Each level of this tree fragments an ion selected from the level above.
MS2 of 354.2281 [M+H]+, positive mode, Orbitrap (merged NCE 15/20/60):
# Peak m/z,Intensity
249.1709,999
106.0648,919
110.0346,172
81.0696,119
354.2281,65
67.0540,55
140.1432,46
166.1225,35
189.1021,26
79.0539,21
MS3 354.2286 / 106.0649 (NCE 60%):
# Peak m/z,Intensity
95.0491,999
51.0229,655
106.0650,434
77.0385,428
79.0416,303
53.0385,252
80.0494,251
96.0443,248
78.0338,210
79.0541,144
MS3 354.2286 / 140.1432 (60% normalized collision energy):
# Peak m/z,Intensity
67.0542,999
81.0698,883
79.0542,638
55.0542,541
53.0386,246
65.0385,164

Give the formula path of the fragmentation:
C20H28N5O+, minus C13H20N4O gives C7H8N+
C20H28N5O+, minus C11H10N4O gives C9H18N+
Question: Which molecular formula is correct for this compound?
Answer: C20H27N5O
Question: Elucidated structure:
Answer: CC1CCN(C(=O)Nc2ccn(CCc3ccncc3)n2)CC12CCC2
